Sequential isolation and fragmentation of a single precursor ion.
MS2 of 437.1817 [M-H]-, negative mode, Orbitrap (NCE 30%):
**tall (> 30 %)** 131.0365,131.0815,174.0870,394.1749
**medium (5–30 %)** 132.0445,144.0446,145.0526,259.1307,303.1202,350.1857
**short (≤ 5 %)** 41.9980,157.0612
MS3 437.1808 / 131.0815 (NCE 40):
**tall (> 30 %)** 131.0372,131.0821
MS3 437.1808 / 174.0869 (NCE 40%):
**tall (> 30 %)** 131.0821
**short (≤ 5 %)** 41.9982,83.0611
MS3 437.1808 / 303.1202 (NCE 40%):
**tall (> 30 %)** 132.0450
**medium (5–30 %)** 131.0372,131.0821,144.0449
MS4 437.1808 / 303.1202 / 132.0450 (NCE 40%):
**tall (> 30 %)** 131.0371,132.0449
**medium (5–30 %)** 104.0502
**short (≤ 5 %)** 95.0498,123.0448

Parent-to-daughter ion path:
C23H25N4O5-, minus C8H8NO gives C15H17N3O4-, minus C7H11N2O3 gives C8H6NO-
1. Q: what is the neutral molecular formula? C23H26N4O5
2. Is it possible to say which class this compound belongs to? Carboxylic acids and derivatives / Amino acids, peptides, and analogues
3. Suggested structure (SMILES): NC(=O)NCCCC(NC(=O)Cn1ccc2ccc(OCc3ccccc3)cc21)C(=O)O
4. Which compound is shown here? EiM08-12174
